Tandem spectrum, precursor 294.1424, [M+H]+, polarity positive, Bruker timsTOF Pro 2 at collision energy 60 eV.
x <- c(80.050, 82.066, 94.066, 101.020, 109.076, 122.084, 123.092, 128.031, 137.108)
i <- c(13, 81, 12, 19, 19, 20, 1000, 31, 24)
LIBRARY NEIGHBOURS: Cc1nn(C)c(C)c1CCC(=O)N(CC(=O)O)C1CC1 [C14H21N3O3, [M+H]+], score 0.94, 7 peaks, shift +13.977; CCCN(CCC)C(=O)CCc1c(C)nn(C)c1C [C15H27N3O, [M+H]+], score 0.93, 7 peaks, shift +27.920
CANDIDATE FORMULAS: C12H18F3N3O2 (0.0 ppm), C7H19ClF3N7 (+3.0 ppm), C15H17F2N3O (+3.9 ppm); 21 CHNOPSFCl formulas within 10 ppm
FORMULA: C15H17F2N3O
NAME: N-(3,4-difluorophenyl)-3-(1,3,5-trimethyl-1H-pyrazol-4-yl)propanamide
SMILES: Cc1nn(C)c(C)c1CCC(=O)Nc1ccc(F)c(F)c1
